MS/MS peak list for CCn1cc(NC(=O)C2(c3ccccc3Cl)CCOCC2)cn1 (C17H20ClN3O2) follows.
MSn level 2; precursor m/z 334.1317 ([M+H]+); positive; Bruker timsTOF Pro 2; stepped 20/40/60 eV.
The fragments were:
[103.055, 0.07]|[110.072, 0.05]|[115.055, 0.13]|[116.062, 0.08]|[125.016, 0.50]|[128.063, 0.07]|[129.071, 0.22]|[130.078, 0.30]|[139.032, 0.13]|[141.071, 0.07]|[142.078, 0.13]|[151.032, 0.15]|[165.047, 0.19]|[177.047, 0.08]|[195.057, 0.21]|[334.132, 1.00].
